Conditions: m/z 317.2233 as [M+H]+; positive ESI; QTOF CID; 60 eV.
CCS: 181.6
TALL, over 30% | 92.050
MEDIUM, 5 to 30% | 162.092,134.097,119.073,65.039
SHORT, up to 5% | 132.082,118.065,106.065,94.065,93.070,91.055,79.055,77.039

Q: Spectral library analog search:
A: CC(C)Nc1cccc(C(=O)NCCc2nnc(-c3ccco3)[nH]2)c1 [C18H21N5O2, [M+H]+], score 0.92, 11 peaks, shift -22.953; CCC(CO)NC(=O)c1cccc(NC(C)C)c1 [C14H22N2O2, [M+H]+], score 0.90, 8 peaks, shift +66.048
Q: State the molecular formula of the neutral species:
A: C19H28N2O2
Q: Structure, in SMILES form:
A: CC(C)Nc1cccc(C(=O)N2CCC3(O)CCCCC3C2)c1
